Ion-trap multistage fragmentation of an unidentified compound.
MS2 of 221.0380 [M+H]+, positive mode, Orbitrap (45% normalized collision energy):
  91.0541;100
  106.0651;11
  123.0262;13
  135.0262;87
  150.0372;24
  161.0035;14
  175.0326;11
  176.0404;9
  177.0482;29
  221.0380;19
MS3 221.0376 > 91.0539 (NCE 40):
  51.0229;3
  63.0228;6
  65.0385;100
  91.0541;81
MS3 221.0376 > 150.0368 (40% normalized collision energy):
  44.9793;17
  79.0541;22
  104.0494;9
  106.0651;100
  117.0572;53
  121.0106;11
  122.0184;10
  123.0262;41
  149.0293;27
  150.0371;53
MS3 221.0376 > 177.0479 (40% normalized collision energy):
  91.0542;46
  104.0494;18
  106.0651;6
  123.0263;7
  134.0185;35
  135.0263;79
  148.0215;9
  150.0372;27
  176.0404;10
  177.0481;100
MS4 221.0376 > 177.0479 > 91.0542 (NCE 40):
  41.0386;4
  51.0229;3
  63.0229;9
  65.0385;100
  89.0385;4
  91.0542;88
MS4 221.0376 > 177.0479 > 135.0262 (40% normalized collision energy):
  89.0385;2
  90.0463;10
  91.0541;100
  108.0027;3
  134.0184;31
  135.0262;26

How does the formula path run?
C10H9N2O2S+ -(CO2)-> C9H9N2S+ -(CH2N2)-> C8H7S+
Molecular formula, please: C10H8N2O2S
2D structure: Nc1nc(-c2ccc(C(=O)O)cc2)cs1
